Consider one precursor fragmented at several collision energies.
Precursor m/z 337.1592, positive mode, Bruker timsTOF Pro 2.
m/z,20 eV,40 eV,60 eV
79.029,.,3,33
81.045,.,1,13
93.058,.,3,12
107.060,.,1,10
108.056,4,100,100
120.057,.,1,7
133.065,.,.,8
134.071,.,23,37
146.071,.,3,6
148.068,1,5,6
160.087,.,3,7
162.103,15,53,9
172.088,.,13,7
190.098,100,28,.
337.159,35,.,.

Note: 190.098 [C10H12N3O+] is the top peak at low CE, replaced by 108.056 [C5H6N3+] once the energy is high.
Adduct: [M+H]+
Fragments: 190.098 C10H12N3O+; 162.103 C9H12N3+; 134.071 C7H8N3+; 108.056 C5H6N3+; 107.060 C6H7N2+; 81.045 C4H5N2+; 79.029 C4H3N2+
Formula: C15H18F2N6O
Smiles: O=C(Nc1ccn(CC(F)F)n1)C1CCN(c2cnccn2)CC1
